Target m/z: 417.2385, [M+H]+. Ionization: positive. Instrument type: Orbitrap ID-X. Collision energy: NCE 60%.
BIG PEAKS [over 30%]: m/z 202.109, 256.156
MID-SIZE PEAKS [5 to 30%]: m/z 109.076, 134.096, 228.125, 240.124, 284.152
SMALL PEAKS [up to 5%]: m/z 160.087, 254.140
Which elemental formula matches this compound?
C24H28N6O
Give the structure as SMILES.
Cc1cc(C)n(-c2ccnc(N3CCC(C(=O)N4CCc5ccccc5C4)CC3)n2)n1
Name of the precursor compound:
2-{1-[4-(3,5-DIMETHYL-1H-PYRAZOL-1-YL)PYRIMIDIN-2-YL]PIPERIDINE-4-CARBONYL}-1,2,3,4-TETRAHYDROISOQUINOLINE
